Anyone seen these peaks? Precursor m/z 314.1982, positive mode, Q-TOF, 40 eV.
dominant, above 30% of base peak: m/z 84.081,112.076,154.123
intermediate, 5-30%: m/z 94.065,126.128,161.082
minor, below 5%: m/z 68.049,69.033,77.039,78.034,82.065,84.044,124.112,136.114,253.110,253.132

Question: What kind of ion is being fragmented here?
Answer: [M+H]+
Question: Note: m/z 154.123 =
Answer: C9H16NO+
Question: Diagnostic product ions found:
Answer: 84.081 = tetrahydropyridinium (piperidine type)
Question: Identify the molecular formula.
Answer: C17H23N5O
Question: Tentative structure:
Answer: CC(C)N1CCC(C(=O)Nc2cc(-c3ccncc3)n[nH]2)CC1
Question: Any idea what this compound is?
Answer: 1-(propan-2-yl)-N-[3-(pyridin-4-yl)-1H-pyrazol-5-yl]piperidine-4-carboxamide
